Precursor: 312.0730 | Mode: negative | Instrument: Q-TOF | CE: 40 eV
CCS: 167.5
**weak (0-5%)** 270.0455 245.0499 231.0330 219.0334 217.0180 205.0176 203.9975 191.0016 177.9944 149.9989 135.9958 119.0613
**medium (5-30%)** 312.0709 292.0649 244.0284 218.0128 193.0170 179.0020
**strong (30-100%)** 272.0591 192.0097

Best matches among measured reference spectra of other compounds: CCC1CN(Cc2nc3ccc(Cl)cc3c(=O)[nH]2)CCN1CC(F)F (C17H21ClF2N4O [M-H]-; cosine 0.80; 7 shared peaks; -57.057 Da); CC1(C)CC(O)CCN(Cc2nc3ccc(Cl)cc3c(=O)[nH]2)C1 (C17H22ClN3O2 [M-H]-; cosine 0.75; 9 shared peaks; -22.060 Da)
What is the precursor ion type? [M-H]-
What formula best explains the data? C14H14ClF2N3O
Which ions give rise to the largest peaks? 292.0649 C14H12ClFN3O-; 272.0591 C14H11ClN3O-; 218.0128 C10H5ClN3O-; 193.0170 C9H6ClN2O-; 192.0097 C9H5ClN2O-
Output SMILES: O=c1[nH]c(CN2CCCC2C(F)F)nc2ccc(Cl)cc12
